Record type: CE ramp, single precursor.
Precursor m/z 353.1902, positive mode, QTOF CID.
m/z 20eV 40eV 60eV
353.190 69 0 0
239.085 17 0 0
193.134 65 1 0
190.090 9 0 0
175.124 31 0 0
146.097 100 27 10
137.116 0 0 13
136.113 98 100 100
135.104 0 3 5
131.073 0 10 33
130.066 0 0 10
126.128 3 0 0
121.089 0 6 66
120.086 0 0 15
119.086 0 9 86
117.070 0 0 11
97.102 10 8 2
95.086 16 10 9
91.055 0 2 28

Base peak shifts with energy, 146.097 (C10H12N+) first, then 136.113 (C9H14N+) at the top of the ramp.
{"adduct": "[M+H]+", "fragments": "239.085 C11H15N2O2S+, 193.134 C11H17N2O+, 175.124 C11H15N2+, 146.097 C10H12N+, 136.113 C9H14N+, 131.073 C9H9N+, 130.066 C9H8N+, 121.089 C8H11N+", "formula": "C18H28N2O3S", "smiles": "N(CC(=O)Nc1c(C)cc(C)cc1C)S(=O)(=O)CC1CCCCC1"}
